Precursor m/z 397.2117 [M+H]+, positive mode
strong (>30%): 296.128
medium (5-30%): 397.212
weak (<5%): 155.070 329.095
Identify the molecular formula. C23H28N2O4
2D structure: c1ccc(C(C)C)c(OCC(=O)Nc2ccc(C(=O)NCC3CCCO3)cc2)c1
Instrument: Orbitrap ID-X
Energy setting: 20% (normalized)
